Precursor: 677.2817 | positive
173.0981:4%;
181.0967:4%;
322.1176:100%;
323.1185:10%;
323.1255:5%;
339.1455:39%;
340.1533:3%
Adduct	[2M+H]+
Formula	C18H18N4O3
Fragments	339.1455 C18H19N4O3+; 322.1176 C18H16N3O3+; 173.0981 C12H13O+
Smiles	NC(=O)c1nccnc1C(=O)N1CCC2(CCc3ccccc3O2)C1
Name	3-({3,4-dihydrospiro[1-benzopyran-2,3'-pyrrolidin]-1'-yl}carbonyl)pyrazine-2-carboxamide
Instrument	Bruker timsTOF Pro 2
Collision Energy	40 eV
Ccs	261.0
